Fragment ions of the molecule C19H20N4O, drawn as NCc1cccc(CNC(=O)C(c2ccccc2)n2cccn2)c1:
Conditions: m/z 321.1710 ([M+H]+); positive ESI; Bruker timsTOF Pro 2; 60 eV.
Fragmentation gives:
strong (>30%): 178.0787 91.0544 [C7H7+]
medium (5-30%): 120.0812 [C8H10N+] 191.0859 118.0657 [C8H8N+] 77.0386 [C6H5+] 103.0542 [C8H7+] 165.0704 217.0881 [C16H11N+] 192.0913 216.0813 [C16H10N+] 190.0788 189.0698 152.0630 115.0543 218.0970 [C16H12N+] 117.0577 [C8H7N+] 93.0699 [C7H9+] 193.0977 167.0852
